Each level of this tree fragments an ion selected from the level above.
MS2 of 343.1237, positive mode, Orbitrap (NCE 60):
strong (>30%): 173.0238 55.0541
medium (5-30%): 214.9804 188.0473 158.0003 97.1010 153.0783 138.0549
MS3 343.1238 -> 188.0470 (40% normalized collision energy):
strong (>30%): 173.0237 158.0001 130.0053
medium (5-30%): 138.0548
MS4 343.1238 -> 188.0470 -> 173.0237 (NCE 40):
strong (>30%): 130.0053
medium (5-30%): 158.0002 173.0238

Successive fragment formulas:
C16H24ClN2O2S+ -(C8H13NS)-> C8H11ClNO2+ -(CH3)-> C7H8ClNO2+
Which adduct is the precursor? [M+H]+. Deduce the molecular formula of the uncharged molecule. C16H23ClN2O2S. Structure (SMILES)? COc1cc(NC(=S)NC2CCCCCC2)c(OC)cc1Cl.
